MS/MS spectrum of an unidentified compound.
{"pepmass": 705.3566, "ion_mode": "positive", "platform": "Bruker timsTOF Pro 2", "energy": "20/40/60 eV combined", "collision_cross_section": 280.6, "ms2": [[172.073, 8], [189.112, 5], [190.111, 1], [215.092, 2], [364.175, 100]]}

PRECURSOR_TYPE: [2M+Na]+
State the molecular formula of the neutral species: C18H23N5O2
Suggested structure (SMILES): O=C(Nc1ncn(C2CCCCC2)n1)NC1c2ccccc2CC1O
